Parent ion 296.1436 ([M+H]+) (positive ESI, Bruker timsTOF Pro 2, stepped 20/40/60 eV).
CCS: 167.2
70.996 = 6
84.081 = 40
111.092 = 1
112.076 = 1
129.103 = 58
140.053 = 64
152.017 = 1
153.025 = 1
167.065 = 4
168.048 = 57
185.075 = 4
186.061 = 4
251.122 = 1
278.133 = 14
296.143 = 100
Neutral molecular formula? C14H21N3O2S
What's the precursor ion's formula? C14H22N3O2S+
Predicted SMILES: CC(C)c1nc(CC(=O)NC2CCCCNC2=O)cs1
